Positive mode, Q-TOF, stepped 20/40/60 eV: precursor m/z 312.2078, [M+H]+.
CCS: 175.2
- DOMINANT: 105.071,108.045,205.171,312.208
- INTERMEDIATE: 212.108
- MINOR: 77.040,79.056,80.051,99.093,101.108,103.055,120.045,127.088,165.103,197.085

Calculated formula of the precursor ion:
C19H26N3O+
Propose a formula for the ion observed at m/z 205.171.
C13H21N2+
Deduce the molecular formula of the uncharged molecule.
C19H25N3O
What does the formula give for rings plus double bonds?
9
Structural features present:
amide; tertiary amine; benzene ring
Give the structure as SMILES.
Cc1ccc(CN2CCCN(C(=O)c3c[nH]cc3C)CC2)cc1
Putative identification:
1-(4-methyl-1H-pyrrole-3-carbonyl)-4-[(4-methylphenyl)methyl]-1,4-diazepane
